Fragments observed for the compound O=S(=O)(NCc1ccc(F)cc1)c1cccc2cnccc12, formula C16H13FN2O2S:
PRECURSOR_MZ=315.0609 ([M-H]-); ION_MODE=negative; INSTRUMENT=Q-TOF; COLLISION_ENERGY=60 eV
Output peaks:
63.9626 / 23 [O2S-]; 64.9700 / 22 [HO2S-]; 95.0300 / 49 [C6H4F-]; 101.0392 / 16; 116.0507 / 13; 128.0502 / 99 [C9H6N-]; 141.0462 / 78; 144.0454 / 100; 147.0150 / 46 [C8H5NS-]; 151.9985 / 7; 158.0077 / 12 [C6H5FNOS-]; 234.0717 / 5.
Collision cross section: 168.3
